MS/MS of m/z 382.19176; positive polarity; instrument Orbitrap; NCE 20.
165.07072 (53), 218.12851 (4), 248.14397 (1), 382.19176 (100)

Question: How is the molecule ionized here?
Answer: [M+H]+
Question: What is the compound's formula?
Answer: C22H24FN3O2
Question: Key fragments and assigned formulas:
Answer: 218.12851 C12H16N3O+, 165.07072 C10H10FO+
Question: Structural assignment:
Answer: O=C(CCCN1CCC(n2c(=O)[nH]c3ccccc32)CC1)c1ccc(F)cc1
Question: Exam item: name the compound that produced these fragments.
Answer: Benperidol
